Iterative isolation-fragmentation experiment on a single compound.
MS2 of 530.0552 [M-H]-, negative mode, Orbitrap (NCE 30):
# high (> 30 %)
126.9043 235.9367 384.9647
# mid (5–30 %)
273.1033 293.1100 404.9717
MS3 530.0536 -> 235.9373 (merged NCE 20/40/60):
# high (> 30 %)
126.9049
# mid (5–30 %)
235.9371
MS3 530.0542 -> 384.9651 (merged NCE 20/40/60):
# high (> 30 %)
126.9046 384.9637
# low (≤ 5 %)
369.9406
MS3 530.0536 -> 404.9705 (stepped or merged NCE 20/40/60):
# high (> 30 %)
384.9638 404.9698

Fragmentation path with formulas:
C21H20F3IN3O2- -(C15H16F2N2O2)-> C6H4FIN-
C21H20F3IN3O2- -(C7H12FNO)-> C14H8F2IN2O-
C21H20F3IN3O2- -(C4H12FNO2)-> C17H8F2IN2-
{"formula": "C21H21F3IN3O2", "class": "Benzene and substituted derivatives / Benzoic acids and derivatives", "name": "Cobimetinib", "smiles": "O=C(c1ccc(F)c(F)c1Nc1ccc(I)cc1F)N1CC(O)(C2CCCCN2)C1"}
